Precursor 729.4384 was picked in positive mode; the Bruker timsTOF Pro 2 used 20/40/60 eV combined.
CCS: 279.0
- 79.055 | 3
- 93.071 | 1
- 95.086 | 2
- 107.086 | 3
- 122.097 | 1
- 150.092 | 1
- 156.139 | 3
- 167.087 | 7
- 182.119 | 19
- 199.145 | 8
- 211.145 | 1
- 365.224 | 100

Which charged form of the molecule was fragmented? [2M+H]+
What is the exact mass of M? 364.2151
Which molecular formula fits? C23H28N2O2
Report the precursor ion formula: C46H57N4O4+
What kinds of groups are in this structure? methoxy, urea, benzene ring
Elucidated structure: COCC1(C2CCC2)CN(C(=O)NC2CC2c2ccc3ccccc3c2)C1
